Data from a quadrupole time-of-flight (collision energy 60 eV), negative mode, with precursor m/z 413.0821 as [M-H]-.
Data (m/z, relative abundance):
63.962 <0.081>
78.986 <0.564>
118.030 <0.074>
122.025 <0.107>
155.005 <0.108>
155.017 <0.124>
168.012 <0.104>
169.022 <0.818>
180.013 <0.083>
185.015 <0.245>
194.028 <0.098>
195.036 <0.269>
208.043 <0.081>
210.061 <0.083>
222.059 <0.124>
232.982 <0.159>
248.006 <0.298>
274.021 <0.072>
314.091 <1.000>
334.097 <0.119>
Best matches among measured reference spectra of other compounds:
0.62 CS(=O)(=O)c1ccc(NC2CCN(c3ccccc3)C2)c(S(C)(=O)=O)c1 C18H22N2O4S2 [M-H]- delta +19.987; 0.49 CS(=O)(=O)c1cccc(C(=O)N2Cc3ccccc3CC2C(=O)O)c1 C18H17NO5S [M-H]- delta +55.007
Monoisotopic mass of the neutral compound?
414.0895
Based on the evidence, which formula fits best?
C15H21F3N2O4S2
MS2 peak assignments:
248.006 C8H10NO4S2-, 155.017 C7H7O2S-, 78.986 CH3O2S-
Inferred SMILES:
CS(=O)(=O)c1ccc(NC2CCCN(CC(F)(F)F)C2)c(S(C)(=O)=O)c1
